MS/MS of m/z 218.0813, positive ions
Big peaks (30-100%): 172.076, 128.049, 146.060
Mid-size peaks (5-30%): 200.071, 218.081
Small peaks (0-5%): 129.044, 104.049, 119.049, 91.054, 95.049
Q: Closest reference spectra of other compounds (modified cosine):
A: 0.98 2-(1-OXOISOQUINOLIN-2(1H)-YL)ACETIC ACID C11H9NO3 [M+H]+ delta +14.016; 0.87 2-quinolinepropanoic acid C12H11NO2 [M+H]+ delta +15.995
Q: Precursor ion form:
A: [M+H]+
Q: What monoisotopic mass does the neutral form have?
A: 217.0739
Q: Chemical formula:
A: C12H11NO3
Q: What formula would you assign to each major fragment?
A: 200.071 C12H10NO2+; 172.076 C11H10NO+; 146.060 C9H8NO+; 128.049 C9H6N+
Q: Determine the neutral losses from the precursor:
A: H2O (water) to 200.071, CH2O2 (formic acid (or H2O + CO)) to 172.076
Q: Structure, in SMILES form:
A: c1ccc2c(=O)n(C(C)C(=O)O)ccc2c1
Q: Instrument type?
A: Orbitrap ID-X
Q: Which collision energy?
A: merged NCE 20/30/60
